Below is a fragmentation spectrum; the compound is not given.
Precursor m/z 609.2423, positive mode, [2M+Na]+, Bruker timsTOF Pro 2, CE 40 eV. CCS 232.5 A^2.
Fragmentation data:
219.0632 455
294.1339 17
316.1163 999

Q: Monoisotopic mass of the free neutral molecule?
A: 293.1263
Q: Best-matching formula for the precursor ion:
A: C30H38N2NaO10+
Q: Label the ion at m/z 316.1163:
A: C15H19NNaO5+
Q: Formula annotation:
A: C15H19NO5
Q: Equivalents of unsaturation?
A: 7
Q: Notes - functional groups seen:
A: carboxylic acid, amide, benzene ring
Q: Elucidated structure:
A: CCOc1ccccc1OCC(=O)N(CC(=O)O)C1CC1
Q: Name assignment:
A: 2-[N-cyclopropyl-2-(2-ethoxyphenoxy)acetamido]acetic acid
